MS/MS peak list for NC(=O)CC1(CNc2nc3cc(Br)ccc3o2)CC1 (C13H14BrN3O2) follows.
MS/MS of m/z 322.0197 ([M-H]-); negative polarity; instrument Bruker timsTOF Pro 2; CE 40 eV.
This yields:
78.9182	52	Br-
92.0493	2	C6H6N-
94.0649	2	C6H8N-
185.9552	16
195.9396	12	C7H3BrNO-
209.9431	100	C7H3BrN2O-
210.9500	51	C7H4BrN2O-
279.0146	7	C12H12BrN2O-
Collision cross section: 190.8
